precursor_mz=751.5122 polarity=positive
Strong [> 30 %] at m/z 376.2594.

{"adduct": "[2M+H]+", "neutral_mass": "375.2522", "formula": "C21H33N3O3", "instrument": "Bruker timsTOF Pro 2", "collision_energy": "20 eV", "ccs": "288.5"}
